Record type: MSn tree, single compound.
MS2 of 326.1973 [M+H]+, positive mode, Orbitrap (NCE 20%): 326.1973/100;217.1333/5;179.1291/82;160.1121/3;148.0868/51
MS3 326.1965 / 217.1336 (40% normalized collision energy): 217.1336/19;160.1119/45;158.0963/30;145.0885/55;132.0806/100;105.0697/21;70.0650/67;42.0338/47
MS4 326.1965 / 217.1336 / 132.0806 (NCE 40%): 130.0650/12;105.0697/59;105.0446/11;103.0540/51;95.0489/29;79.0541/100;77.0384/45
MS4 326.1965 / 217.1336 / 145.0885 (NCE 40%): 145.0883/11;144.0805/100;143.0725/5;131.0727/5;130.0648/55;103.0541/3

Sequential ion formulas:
C18H24N5O+, minus C5H7N3 gives C13H17N2O+, minus C4H7NO gives C9H10N+
Formula: C18H23N5O
Smiles: Cc1cc(C)cc(NC(=O)N(C)C2CN(c3ccc(C)nn3)C2)c1
